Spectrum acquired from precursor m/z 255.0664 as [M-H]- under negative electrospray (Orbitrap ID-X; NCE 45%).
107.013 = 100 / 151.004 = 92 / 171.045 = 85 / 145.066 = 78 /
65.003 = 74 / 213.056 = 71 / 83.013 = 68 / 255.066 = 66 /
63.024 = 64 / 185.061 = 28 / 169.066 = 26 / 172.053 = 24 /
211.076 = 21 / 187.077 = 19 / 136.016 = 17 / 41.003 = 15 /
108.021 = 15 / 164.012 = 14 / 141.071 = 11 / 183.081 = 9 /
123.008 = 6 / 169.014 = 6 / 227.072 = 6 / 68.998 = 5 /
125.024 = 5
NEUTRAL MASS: 256.0736
CANDIDATE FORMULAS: C15H12O4 (+0.5 ppm), C13H14F2OS (+1.3 ppm), C10H13ClN4O2 (+3.8 ppm), C8H9F5N4 (-4.1 ppm), C16H8N4 (-4.8 ppm); 14 CHNOPSFCl formulas within 5 ppm
FORMULA: C15H12O4
PRECURSOR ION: C15H11O4-
SMILES: O=C1CC(c2ccccc2)Oc2cc(O)cc(O)c21
NAME: Pinocembrin
